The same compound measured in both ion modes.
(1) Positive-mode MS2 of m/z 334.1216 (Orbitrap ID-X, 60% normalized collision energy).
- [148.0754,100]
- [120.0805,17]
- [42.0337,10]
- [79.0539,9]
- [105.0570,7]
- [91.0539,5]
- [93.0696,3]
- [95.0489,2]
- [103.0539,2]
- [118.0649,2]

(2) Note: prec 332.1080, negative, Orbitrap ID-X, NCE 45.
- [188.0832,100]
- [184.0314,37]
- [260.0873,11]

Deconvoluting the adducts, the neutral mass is 333.1143 from 334.1216 as [M+H]+; 333.1153 from 332.1080 as [M-H]-.
Q: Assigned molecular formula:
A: C16H19N3O3S
Q: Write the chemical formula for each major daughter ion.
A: from the [M-H]- precursor, 260.0873 C13H14N3OS-, 184.0314 C7H8N2O2S-
Q: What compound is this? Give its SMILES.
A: CCOC(=O)c1sc(NC(=O)c2ccc(N(C)C)cc2)nc1C
